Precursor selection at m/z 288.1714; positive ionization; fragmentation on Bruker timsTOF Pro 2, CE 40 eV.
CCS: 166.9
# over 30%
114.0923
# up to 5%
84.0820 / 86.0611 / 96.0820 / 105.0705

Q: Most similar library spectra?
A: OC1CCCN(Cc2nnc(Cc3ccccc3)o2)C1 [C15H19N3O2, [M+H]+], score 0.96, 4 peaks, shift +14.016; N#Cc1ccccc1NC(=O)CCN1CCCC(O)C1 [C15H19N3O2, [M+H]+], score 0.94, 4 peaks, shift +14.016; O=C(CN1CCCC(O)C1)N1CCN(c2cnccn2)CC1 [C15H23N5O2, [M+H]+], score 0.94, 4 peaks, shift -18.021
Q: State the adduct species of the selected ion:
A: [M+H]+
Q: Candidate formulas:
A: C9H21N9S (+0.2 ppm), C11H24F3N3S (-0.6 ppm), C16H21N3O2 (+2.6 ppm), C14H26NO3P (-3.2 ppm), C11H22ClN7 (+5.6 ppm); 14 CHNOPSFCl formulas within 10 ppm
Q: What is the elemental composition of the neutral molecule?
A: C16H21N3O2
Q: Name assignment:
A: 1-({3-[(2-methylphenyl)methyl]-1,2,4-oxadiazol-5-yl}methyl)piperidin-3-ol
Q: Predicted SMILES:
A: Cc1ccccc1Cc1noc(CN2CCCC(O)C2)n1
